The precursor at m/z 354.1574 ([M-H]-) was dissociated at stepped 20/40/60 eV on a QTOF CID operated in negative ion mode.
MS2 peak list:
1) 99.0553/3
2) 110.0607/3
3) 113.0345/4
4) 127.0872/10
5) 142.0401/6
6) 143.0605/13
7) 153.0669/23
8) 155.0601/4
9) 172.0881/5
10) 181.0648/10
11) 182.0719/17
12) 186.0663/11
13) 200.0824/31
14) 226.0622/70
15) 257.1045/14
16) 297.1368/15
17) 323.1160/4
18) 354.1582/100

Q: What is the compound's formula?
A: C18H21N5O3
Q: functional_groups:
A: amide; pyridine; pyrrolidine
Q: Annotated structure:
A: CNC(=O)C1CCCN1C(=O)CNC(=O)c1cc(-n2cccc2)ccn1
Q: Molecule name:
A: N-{2-[2-(methylcarbamoyl)pyrrolidin-1-yl]-2-oxoethyl}-4-(1H-pyrrol-1-yl)pyridine-2-carboxamide
